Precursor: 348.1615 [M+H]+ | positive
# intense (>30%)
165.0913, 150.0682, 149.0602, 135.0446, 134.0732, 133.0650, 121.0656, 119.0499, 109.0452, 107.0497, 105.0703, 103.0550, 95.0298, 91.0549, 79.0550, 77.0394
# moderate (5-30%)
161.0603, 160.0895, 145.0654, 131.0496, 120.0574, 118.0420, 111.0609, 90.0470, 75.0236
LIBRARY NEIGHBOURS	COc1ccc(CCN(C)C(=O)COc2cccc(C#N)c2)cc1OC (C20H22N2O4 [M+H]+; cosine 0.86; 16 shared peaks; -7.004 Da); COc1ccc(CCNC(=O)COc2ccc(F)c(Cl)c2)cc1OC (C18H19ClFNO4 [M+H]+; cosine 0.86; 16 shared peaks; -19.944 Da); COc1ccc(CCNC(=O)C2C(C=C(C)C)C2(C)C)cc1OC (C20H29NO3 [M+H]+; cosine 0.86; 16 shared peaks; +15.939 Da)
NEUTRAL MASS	347.1533
FORMULA	C19H22FNO4
SMILES	COc1ccc(CCNC(=O)C(C)Oc2ccc(F)cc2)cc1OC
NAME	N-[2-(3,4-dimethoxyphenyl)ethyl]-2-(4-fluorophenoxy)propanamide
INSTRUMENT	Bruker timsTOF Pro 2
COLLISION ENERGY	60 eV
CCS	183.4
